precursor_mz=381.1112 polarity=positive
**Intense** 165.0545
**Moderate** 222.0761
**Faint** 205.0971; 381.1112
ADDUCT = [M+H]+
FORMULA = C17H20N2O6S
PRECURSOR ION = C17H21N2O6S+
FRAGMENTS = 222.0761 C11H12NO4+; 165.0545 C9H9O3+
GROUPS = carboxylic acid, amide, lactam, methoxy, thioether, benzene ring
SMILES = COc1cccc(OC)c1C(=O)NC1C(=O)N2C1SC(C)(C)C2C(=O)O
NAME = methicillin
REPORTED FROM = Tanacetum argenteum
INSTRUMENT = Orbitrap ID-X
COLLISION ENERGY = NCE 20
